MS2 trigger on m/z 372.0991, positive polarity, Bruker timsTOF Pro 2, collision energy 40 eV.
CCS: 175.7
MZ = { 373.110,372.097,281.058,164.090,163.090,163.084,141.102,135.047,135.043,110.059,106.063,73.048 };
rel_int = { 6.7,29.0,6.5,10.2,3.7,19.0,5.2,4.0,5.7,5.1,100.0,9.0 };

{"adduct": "[M+Na]+", "neutral_mass": "349.1096", "precursor_ion": "C16H19N3NaO4S+", "fragments": "163.090 C6H15N2OS+, 163.084 C7H12N2NaO+, 141.102 C7H13N2O+, 110.059 C6H8NO+, 106.063 C5H9NNa+", "formula": "C16H19N3O4S", "rdbe": "9", "groups": "amide; sulfonamide; benzene ring; piperidine", "smiles": "CNC(=O)C1CCCCN1S(=O)(=O)c1ccccc1-c1ccno1"}
